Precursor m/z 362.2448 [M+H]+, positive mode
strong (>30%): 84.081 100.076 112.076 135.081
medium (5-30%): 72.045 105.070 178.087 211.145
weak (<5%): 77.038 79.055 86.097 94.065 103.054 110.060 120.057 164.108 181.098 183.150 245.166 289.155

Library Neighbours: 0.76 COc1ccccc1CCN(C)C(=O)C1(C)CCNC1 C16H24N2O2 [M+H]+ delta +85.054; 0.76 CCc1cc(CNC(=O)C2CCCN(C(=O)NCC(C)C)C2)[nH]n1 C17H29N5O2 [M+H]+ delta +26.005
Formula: C20H31N3O3
Rdbe: 7
Smiles: CCN(CC)C(=O)N1CCCC(C(=O)NCCc2ccccc2OC)C1
Instrument: Bruker timsTOF Pro 2
Collision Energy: 40 eV
Ccs: 188.4
